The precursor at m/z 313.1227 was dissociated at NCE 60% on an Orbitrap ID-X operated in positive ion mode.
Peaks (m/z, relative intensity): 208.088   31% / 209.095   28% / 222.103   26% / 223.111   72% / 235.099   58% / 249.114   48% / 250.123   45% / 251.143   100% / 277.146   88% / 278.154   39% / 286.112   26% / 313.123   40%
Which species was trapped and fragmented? [M+H]+. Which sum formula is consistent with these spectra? C17H17ClN4. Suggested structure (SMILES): Cc1cc(N2CCCC2)n2ncc(-c3ccccc3Cl)c2n1.
